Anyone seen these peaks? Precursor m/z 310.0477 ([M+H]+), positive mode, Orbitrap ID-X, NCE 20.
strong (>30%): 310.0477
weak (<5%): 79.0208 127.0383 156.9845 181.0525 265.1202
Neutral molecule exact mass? 309.0404. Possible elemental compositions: C10H8ClF4N5 (0.0 ppm), C14H12ClNO5 (+0.1 ppm), C13H12NO6P (+0.6 ppm), C15H7F4NO2 (-2.8 ppm), C9H15ClF3NO3S (-2.9 ppm); 34 CHNOPSFCl formulas within 5 ppm. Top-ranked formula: C14H12ClNO5. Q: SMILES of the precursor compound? COc1ccc(NC(=O)c2cc(=O)c(OC)co2)cc1Cl.
